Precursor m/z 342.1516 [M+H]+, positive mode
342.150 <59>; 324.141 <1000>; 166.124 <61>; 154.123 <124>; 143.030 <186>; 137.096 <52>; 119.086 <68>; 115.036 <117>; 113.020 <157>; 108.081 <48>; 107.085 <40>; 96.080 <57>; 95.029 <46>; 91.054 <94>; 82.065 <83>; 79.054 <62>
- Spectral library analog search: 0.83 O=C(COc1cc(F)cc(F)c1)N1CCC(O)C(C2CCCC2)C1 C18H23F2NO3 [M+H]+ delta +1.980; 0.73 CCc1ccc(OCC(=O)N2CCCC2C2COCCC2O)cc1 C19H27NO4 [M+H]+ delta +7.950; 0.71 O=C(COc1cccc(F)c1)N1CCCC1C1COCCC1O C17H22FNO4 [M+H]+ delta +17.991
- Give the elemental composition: C17H21F2NO4
- Give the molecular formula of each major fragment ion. 324.141 C17H20F2NO3+; 154.123 C9H16NO+; 143.030 C7H5F2O+; 115.036 C6H5F2+; 113.020 C6H3F2+
- Inferred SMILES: C1(O)(C2CCOC2)CCN(C(=O)COc2cc(F)cc(F)c2)CC1
- Compound: 2-(3,5-difluorophenoxy)-1-[4-hydroxy-4-(oxolan-3-yl)piperidin-1-yl]ethan-1-one
- Instrument: Bruker timsTOF Pro 2
- CE: stepped 20/40/60 eV
- CCS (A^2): 181.9
